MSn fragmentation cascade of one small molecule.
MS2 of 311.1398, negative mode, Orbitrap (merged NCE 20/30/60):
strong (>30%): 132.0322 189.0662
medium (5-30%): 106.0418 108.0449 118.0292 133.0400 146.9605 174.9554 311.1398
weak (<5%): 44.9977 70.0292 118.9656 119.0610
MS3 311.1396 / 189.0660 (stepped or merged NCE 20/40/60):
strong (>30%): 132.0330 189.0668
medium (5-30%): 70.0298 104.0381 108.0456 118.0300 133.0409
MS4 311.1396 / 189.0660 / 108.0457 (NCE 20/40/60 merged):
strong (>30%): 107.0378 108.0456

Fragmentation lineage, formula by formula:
C18H19N2O3-, minus C8H10O gives C10H9N2O2-
ADDUCT	[M-H]-
FORMULA	C18H20N2O3
SMILES	COc1ccc(CC(C)(O)CNc2nc3ccccc3o2)cc1
